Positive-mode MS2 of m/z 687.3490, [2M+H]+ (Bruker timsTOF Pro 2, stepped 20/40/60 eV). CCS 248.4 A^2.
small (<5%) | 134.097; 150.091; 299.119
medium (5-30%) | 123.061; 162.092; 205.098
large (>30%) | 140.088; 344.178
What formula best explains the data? C19H22FN3O2. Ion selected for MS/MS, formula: C38H45F2N6O4+. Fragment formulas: 123.061 C8H8F+. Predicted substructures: amide, urea, benzene ring, aryl fluoride. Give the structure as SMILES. C(Cc1cccc(F)c1)NC(=O)NCc1ccc(C(=O)NCC)cc1. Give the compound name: N-ethyl-4-[({[2-(3-fluorophenyl)ethyl]carbamoyl}amino)methyl]benzamide.
